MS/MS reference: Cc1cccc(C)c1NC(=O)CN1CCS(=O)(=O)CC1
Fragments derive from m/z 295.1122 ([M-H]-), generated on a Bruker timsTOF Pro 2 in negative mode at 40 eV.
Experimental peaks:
63.9633 3 O2S-
78.9859 22 CH3O2S-
120.0818 77 C8H10N-
130.0661 5 C9H8N-
143.0739 5 C10H9N-
146.0609 2 C9H8NO-
159.0931 71 C10H11N2-
177.1037 100 C10H13N2O-
178.1118 3 C10H14N2O-
203.1195 15 C12H15N2O-
